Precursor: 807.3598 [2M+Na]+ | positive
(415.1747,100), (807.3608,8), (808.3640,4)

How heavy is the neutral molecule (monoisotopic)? 392.1848
Molecular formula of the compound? C22H24N4O3
Precursor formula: C44H48N8NaO6+
Major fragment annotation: 415.1747 C22H24N4NaO3+
MS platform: Bruker timsTOF Pro 2
CE: 20 eV
CCS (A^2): 278.6
